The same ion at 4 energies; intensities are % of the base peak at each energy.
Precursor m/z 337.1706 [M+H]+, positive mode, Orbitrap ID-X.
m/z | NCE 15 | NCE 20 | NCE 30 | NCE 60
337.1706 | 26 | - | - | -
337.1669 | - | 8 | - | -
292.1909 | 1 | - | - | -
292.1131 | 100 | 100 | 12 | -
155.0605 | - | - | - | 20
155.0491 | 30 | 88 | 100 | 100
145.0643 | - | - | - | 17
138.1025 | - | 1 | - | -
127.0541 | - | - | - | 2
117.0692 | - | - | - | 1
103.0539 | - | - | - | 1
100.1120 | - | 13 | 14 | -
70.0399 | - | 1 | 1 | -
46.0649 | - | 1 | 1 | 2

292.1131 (C19H15FNO+) rules the low-energy spectrum, and 155.0491 (C11H7O+) rules the high-energy one.
Question: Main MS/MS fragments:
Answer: 292.1131 C19H15FNO+; 155.0491 C11H7O+
Question: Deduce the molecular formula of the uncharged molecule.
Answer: C21H21FN2O
Question: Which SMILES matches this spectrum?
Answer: CN(C)C(CNC(=O)c1ccc2ccccc2c1)c1ccc(F)cc1
